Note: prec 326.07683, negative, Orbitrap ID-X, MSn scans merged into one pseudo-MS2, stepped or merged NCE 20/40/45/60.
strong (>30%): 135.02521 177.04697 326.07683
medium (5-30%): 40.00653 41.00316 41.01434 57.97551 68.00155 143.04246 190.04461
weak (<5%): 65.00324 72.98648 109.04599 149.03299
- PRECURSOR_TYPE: [M-H]-
- Deduce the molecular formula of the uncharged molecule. C17H14FN3OS
- Precursor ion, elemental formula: C17H13FN3OS-
- Functional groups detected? amide; benzene ring; aryl fluoride
- Translate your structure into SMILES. Cc1ccccc1-c1nnc(NC(=O)Cc2ccc(F)cc2)s1
